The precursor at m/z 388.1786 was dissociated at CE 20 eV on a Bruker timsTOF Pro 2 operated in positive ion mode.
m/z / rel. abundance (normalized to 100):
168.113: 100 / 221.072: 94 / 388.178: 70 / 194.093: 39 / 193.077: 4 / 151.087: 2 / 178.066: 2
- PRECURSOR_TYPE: [M+H]+
- Which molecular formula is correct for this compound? C19H22FN5O3
- Any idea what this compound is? N-[1-(2-fluorophenyl)-2-oxopyrrolidin-3-yl]-4-(3-methyl-1,2,4-oxadiazol-5-yl)piperidine-1-carboxamide
- Annotated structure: Cc1noc(C2CCN(C(=O)NC3CCN(c4ccccc4F)C3=O)CC2)n1
